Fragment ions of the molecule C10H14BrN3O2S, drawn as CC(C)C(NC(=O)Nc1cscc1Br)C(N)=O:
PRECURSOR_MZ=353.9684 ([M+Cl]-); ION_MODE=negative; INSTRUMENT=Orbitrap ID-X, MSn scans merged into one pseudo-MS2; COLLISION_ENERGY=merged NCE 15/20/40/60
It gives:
41.998 41
78.919 11
98.012 10
141.067 100
175.917 2
317.992 51
353.969 22
